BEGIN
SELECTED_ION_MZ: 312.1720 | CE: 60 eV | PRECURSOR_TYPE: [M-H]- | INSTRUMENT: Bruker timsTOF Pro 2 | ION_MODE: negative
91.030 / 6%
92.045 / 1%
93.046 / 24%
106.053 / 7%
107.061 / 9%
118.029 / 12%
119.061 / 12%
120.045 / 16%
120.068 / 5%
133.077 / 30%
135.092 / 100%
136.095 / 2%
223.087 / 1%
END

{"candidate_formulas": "C18H23N3O2 (+0.8 ppm), C8H21F2N9O2 (+2.1 ppm), C13H24ClN7 (+3.5 ppm); 27 CHNOPSFCl formulas within 10 ppm", "formula": "C18H23N3O2", "fragments": "135.092 C8H11N2-, 133.077 C8H9N2-, 120.068 C7H8N2-, 120.045 C7H6NO-, 119.061 C7H7N2-, 118.029 C7H4NO-, 93.046 C5H5N2-, 91.030 C5H3N2-", "rdbe": "9", "smiles": "CCOc1ccc(CNC(=O)c2cnc(C(C)C)nc2C)cc1", "name": "N-[(4-ethoxyphenyl)methyl]-4-methyl-2-(propan-2-yl)pyrimidine-5-carboxamide"}
